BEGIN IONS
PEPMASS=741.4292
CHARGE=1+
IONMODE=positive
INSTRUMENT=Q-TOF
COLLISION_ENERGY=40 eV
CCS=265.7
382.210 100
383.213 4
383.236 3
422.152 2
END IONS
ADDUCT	[2M+Na]+
FORMULA	C20H29N3O3
PRECURSOR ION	C40H58N6NaO6+
FRAGMENTS	382.210 C20H29N3NaO3+
